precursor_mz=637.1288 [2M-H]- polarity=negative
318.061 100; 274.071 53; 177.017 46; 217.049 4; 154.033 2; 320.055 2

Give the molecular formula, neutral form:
C16H14FNO3S
Precursor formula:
C32H27F2N2O6S2-
MS2 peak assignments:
318.061 C16H13FNO3S-, 274.071 C15H13FNOS-
Can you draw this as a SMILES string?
O=C(O)C1CCCN1C(=O)c1ccc(-c2cccc(F)c2)s1
Which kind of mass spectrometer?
Bruker timsTOF Pro 2
CE:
stepped 20/40/60 eV
Collision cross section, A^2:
236.5
